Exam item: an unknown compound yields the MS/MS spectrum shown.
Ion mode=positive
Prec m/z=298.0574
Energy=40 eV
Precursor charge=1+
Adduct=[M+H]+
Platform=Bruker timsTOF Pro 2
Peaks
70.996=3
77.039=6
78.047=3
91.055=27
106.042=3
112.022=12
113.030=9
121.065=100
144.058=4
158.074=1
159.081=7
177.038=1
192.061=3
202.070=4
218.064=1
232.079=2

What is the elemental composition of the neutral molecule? C13H15NO3S2. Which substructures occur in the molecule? methoxy; benzene ring; thiazole. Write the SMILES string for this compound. COc1cccc(CS(=O)(=O)Cc2csc(C)n2)c1. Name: 4-{[(3-methoxyphenyl)methanesulfonyl]methyl}-2-methyl-1,3-thiazole.
